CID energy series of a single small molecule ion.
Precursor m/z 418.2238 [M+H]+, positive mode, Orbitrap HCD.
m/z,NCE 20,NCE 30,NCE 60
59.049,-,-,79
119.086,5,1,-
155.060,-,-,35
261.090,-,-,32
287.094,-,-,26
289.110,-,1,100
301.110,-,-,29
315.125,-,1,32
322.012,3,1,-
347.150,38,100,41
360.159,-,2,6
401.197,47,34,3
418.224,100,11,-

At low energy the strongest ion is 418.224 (C24H28N5O2+), but at high energy 289.110 (C17H13N4O+) outgrows it.
Major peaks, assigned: 401.197 C24H25N4O2+, 347.150 C20H19N4O2+, 315.125 C19H15N4O+, 301.110 C18H13N4O+, 289.110 C17H13N4O+, 287.094 C17H11N4O+, 155.060 C10H7N2+, 59.049 C3H7O+. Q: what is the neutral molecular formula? C24H27N5O2. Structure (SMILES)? COCCOc1ccc2c(c1)ncn2-c1ccc2cccc(N3CCC(N)CC3)c2n1.
